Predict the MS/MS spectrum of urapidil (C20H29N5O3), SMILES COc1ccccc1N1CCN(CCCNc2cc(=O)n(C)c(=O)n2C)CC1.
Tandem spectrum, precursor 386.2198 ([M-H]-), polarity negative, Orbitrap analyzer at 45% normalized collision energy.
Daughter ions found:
TALL (over 30%)	54.034 [C3H4N-] / 134.060 [C8H8NO-] / 180.077 [C8H10N3O2-] / 217.133 [C13H17N2O-] / 237.135 [C11H17N4O2-] / 386.219 [C20H28N5O3-]
MEDIUM (5 to 30%)	154.061 [C6H8N3O2-] / 329.197
